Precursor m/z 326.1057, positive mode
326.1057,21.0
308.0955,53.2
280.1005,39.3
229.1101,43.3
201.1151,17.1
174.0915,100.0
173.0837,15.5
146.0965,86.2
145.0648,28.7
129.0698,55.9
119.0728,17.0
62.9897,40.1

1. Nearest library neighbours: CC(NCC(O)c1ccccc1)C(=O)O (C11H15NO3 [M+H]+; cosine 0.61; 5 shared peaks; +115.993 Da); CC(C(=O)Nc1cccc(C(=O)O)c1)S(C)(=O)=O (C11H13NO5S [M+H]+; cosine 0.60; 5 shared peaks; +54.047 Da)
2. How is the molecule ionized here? [M+H]+
3. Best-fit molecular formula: C15H19NO5S
4. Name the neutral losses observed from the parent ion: H2O (water) to 308.0955, CH2O2 (formic acid (or H2O + CO)) to 280.1005
5. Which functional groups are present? carboxylic acid; amide; sulfone; benzene ring; pyrrolidine
6. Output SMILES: O=C(O)C1CN(C(=O)C(C)S(C)(=O)=O)CC1c1ccccc1
7. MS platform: Orbitrap ID-X
8. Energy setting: merged NCE 20/30/60
